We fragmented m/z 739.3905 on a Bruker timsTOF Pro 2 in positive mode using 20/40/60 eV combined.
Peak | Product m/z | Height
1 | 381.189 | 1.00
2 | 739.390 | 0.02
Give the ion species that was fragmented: [2M+Na]+. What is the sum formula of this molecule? C19H26N4O3. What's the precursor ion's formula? C38H52N8NaO6+. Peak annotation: 381.189 C19H26N4NaO3+.
